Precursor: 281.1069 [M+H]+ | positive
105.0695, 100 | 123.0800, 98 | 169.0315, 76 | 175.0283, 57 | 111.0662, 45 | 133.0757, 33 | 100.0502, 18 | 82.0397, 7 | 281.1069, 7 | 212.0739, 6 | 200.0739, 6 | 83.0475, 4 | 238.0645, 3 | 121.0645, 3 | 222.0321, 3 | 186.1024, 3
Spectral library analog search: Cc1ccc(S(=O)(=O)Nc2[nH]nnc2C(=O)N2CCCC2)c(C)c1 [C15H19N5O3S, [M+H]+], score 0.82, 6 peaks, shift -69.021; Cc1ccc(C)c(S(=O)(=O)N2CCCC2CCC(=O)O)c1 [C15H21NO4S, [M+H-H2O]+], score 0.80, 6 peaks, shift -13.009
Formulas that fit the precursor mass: C6H15F3N4O5 (+0.6 ppm), C12H16N4O2S (+0.8 ppm), C20H12N2 (-1.5 ppm), C7H11F3N8O (-4.2 ppm); 13 CHNOPSFCl formulas within 5 ppm
Give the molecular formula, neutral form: C12H16N4O2S
Equivalents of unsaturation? 7
Compound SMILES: c1cc(C)cc(C)c1S(=O)(=O)N(C)Cc1ncn[nH]1
MS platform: Orbitrap ID-X
Collision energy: 30% (normalized)
